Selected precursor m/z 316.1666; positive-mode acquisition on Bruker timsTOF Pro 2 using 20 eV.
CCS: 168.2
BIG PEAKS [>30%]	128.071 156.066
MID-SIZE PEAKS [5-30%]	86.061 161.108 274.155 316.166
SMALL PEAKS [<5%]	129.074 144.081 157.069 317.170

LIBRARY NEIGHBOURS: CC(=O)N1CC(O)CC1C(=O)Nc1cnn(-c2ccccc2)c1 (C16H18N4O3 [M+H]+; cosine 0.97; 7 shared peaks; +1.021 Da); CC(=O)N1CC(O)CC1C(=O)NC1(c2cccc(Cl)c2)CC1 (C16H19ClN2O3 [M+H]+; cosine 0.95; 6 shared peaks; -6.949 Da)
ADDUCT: [M+H]+
CANDIDATE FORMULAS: C10H21N9OS (+1.1 ppm), C16H26ClNO3 (-2.5 ppm), C17H21N3O3 (+3.3 ppm), C11H23F2N3O5 (-4.0 ppm), C17H21F4N (-5.4 ppm); 33 CHNOPSFCl formulas within 10 ppm
FORMULA: C17H21N3O3
PRECURSOR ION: C17H22N3O3+
NEUTRAL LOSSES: C2H2O (ketene) to 274.155
SMILES: CC(=O)N1CC(O)CC1C(=O)NCCc1cccc2[nH]ccc12
